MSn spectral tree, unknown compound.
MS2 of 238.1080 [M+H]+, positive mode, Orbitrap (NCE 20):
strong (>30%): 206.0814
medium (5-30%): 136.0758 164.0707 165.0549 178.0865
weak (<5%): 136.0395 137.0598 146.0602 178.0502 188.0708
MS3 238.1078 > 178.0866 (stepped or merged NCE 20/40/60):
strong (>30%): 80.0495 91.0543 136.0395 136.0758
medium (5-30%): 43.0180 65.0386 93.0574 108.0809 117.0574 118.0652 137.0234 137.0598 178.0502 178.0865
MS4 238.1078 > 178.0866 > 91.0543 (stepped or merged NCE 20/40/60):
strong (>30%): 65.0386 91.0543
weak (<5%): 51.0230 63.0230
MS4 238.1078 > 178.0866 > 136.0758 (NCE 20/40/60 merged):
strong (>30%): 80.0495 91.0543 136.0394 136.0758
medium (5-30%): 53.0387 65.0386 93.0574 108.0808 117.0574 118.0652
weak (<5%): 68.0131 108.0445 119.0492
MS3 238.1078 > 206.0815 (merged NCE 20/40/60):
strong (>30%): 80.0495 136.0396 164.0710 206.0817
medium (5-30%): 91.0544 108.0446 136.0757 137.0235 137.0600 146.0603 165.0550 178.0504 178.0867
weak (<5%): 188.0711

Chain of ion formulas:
C12H16NO4+ -(C2H4O2)-> C10H12NO2+ -(C3H5NO2)-> C7H7+
C12H16NO4+ -(C2H4O2)-> C10H12NO2+ -(C2H2O)-> C8H10NO+
C12H16NO4+ -(CH4O)-> C11H12NO3+
1. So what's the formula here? C12H15NO4
2. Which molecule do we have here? Ethopabate
3. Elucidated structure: CCOc1cc(NC(C)=O)ccc1C(=O)OC
